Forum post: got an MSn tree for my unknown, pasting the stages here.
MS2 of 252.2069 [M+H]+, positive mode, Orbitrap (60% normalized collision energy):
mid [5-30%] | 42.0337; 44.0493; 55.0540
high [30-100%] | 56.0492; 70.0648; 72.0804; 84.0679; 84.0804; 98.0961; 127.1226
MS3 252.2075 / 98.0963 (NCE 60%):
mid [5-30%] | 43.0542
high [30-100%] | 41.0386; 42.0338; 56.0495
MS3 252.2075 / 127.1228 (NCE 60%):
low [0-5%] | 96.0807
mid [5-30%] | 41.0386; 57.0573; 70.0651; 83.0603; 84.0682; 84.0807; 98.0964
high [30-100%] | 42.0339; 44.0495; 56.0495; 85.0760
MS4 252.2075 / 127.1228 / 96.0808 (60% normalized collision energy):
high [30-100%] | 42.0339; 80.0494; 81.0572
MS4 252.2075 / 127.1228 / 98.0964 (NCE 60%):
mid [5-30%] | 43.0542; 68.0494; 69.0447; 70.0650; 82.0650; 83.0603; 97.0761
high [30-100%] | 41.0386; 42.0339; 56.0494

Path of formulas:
C14H26N3O+, minus C8H14N2O gives C6H12N+
C14H26N3O+, minus C7H11NO gives C7H15N2+, minus CH5N gives C6H10N+
C14H26N3O+, minus C7H11NO gives C7H15N2+, minus CH3N gives C6H12N+
Question: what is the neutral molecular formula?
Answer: C14H25N3O
Question: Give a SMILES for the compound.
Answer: O=C(NC1CCCCC1)N1CCN(C2CC2)CC1
